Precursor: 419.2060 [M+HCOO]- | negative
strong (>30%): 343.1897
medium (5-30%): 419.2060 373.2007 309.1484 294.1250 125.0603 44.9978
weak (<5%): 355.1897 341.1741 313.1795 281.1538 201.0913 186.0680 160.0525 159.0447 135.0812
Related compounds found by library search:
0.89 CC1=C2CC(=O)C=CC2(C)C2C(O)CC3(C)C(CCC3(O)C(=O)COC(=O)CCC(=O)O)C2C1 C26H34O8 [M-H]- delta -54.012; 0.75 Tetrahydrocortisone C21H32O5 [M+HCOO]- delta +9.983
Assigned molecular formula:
C22H30O5
Determine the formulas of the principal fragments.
373.2007 C22H29O5-; 343.1897 C21H27O4-; 341.1741 C21H25O4-; 309.1484 C20H21O3-; 294.1250 C19H18O3-; 186.0680 C12H10O2-; 159.0447 C10H7O2-; 125.0603 C7H9O2-
From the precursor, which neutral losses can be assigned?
CH2O2 (formic acid from the adduct) to 373.2007
Chemical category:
Hydroxysteroids
Which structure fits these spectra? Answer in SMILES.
CC1CC2C(C(O)CC3(C)C2CCC3(O)C(=O)CO)C2(C)C=CC(=O)C=C12
Molecule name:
methylprednisolone
Instrument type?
Orbitrap ID-X, MSn scans merged into one pseudo-MS2
Collision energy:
stepped or merged NCE 15/20/40/60
